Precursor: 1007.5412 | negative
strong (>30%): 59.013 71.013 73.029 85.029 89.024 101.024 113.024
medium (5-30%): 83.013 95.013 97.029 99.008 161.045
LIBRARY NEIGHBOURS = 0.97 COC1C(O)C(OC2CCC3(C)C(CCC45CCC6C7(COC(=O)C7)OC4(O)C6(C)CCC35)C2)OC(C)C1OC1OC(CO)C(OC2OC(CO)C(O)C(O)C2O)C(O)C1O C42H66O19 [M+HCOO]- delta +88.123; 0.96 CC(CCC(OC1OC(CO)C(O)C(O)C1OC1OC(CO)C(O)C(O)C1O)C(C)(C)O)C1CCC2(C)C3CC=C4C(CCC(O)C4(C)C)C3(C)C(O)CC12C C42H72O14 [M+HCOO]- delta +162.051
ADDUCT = [M+HCOO]-
FORMULA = C48H82O19
NP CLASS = Terpenoids; Triterpenoids
GROUPS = alcohol, glycoside, steroid-type tetracycle
NAME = Mogroside III
SMILES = C1CC(OC2OC(CO)C(O)C(O)C2O)C(C)(C)C2=CCC3C(C)(C(O)CC4(C)C(C(C)CCC(OC5OC(COC6OC(CO)C(O)C(O)C6O)C(O)C(O)C5O)C(C)(C)O)CCC34C)C12
INSTRUMENT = Orbitrap ID-X
COLLISION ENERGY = NCE 15/20/60 merged
